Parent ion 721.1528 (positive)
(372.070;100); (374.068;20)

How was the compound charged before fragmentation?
[2M+Na]+
Determine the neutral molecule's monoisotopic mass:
349.0805
Which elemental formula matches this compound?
C14H15ClF3N3O2
Which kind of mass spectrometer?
Bruker timsTOF Pro 2
Which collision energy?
60 eV
Collision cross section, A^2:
242.1
